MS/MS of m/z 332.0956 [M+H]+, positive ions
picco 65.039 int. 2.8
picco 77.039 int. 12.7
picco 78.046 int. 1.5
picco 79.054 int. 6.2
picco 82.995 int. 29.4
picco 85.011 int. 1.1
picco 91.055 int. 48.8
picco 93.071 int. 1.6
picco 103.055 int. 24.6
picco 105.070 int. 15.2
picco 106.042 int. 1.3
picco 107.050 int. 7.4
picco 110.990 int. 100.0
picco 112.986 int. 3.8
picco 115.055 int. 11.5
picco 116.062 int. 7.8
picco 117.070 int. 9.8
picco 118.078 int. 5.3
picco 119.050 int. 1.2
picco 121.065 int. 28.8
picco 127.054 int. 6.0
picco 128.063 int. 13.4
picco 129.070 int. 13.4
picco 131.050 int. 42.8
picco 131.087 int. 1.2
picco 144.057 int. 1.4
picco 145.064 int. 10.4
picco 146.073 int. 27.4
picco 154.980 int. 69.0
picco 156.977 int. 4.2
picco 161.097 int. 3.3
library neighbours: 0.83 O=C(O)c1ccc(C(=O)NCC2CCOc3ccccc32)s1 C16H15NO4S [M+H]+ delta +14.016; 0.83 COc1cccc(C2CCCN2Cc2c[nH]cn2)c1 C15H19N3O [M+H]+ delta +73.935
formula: C17H17NO4S
fragments: 154.980 C6H3O3S+, 131.050 C9H7O+, 110.990 C5H3OS+, 91.055 C7H7+, 82.995 C4H3S+
smiles: COc1ccccc1C1(CNC(=O)c2ccc(C(=O)O)s2)CC1
instrument: Bruker timsTOF Pro 2
collision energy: 60 eV
ccs: 177.4
